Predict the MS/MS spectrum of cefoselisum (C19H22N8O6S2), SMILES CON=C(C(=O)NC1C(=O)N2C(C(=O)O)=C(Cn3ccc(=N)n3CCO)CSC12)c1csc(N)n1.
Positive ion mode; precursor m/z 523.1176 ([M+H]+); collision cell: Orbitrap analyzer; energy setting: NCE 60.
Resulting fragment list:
strong (>30%): 125.0040 128.0816 112.0213
medium (5-30%): 126.0118 140.0163 84.0553 139.0323 97.0104 140.9990 167.0274 85.0103 80.0491
